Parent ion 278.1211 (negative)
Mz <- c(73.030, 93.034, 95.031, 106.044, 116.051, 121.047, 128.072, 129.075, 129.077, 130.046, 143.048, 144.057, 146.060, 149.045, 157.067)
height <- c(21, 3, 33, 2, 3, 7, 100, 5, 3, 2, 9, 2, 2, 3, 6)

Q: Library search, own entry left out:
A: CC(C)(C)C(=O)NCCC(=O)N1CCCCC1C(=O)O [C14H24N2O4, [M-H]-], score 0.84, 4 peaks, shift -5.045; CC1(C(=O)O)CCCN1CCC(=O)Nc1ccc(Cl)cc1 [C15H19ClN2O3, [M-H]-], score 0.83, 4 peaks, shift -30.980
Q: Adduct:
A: [M-H]-
Q: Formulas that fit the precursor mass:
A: C10H22ClN5S (-0.2 ppm), C15H18FNO3 (+4.7 ppm), C12H22FNO3S (-7.4 ppm), C18H17NO2 (+8.8 ppm); 16 CHNOPSFCl formulas within 10 ppm
Q: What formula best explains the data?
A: C15H18FNO3
Q: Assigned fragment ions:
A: 128.072 C6H10NO2-, 95.031 C6H4F-, 73.030 C3H5O2-
Q: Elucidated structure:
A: CC(C(=O)O)N(C(=O)CCc1ccccc1F)C1CC1
Q: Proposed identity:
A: 2-[N-cyclopropyl-3-(2-fluorophenyl)propanamido]propanoic acid
Q: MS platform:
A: Bruker timsTOF Pro 2
Q: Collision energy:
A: 40 eV
Q: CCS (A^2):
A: 165.0
